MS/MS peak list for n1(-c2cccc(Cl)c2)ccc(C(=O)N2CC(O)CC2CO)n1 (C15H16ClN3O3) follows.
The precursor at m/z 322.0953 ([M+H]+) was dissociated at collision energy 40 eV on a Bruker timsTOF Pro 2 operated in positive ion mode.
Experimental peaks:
<mz_values>82.065 100.076 142.053 205.017</mz_values>
<intensity_values>0.036 0.078 0.107 1.000</intensity_values>
<assignment>"C5H8N+" "C5H10NO+" "C9H6N2+" "C10H6ClN2O+"</assignment>
